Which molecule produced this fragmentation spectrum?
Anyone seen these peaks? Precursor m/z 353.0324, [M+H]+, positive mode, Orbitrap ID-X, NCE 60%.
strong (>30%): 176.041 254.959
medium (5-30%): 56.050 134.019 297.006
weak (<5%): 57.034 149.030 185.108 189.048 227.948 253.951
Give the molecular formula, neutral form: C15H17BrN2OS
Structure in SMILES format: CCCN(C(=O)CC)c1nc(-c2cccc(Br)c2)cs1
